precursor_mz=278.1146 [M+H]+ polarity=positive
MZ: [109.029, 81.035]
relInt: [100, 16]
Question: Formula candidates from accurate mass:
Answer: C10H16FN3O5 (-0.3 ppm), C14H11N7 (-1.0 ppm), C13H15N3O4 (+3.9 ppm); 21 CHNOPSFCl formulas within 10 ppm
Question: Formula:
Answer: C13H15N3O4
Question: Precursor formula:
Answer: C13H16N3O4+
Question: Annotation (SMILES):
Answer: OC(=O)C(C)(C)n1cc(NC(=O)c2coc(C)c2)cn1
Question: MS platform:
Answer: Bruker timsTOF Pro 2
Question: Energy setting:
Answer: 60 eV
